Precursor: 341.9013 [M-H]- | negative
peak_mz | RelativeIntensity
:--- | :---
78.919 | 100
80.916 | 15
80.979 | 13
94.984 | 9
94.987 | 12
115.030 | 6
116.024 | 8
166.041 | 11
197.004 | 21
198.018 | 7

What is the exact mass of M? 342.9085
What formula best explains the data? C10H6BrN3O2S2
Key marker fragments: 78.919 = bromide
Suggested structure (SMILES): N#Cc1ccnc(NS(=O)(=O)c2ccc(Br)s2)c1
Which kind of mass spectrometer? Bruker timsTOF Pro 2
CE: 60 eV
Collision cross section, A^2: 161.5
